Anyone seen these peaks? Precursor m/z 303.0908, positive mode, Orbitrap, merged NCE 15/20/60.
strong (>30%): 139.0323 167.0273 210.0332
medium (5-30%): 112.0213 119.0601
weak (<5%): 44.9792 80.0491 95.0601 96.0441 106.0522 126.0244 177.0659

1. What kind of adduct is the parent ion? [M+H]+
2. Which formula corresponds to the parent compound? C14H14N4O2S
3. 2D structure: Cc1ccc(SCC(=O)NC(=O)Nc2ccccc2)nn1
4. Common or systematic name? N-{[(6-methyl-3-pyridazinyl)sulfanyl]acetyl}-N'-phenylurea
